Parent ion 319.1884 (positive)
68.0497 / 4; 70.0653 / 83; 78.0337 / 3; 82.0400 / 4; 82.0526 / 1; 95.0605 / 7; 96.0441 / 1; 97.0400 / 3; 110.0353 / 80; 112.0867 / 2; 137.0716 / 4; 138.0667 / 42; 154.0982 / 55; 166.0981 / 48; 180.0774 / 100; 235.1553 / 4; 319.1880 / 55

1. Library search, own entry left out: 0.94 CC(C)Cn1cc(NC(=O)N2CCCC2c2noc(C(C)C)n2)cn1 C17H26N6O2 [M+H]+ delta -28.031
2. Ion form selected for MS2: [M+H]+
3. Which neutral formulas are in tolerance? C10H25F3N6S (-0.7 ppm), C15H22N6O2 (+2.2 ppm), C14H27ClN4O2 (-3.6 ppm), C17H28F2OS (-5.6 ppm), C12H23F5N4 (-9.9 ppm); 26 CHNOPSFCl formulas within 10 ppm
4. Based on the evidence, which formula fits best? C15H22N6O2
5. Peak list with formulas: 180.0774 C8H10N3O2+, 166.0981 C8H12N3O+, 154.0982 C7H12N3O+, 138.0667 C6H8N3O+, 110.0353 C4H4N3O+, 95.0605 C5H7N2+, 70.0653 C4H8N+, 68.0497 C4H6N+
6. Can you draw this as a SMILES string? Cc1nc(C2CCCN2C(=O)Nc2cnn(CC(C)C)c2)no1
7. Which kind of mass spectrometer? Bruker timsTOF Pro 2
8. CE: stepped 20/40/60 eV
9. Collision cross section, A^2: 181.9
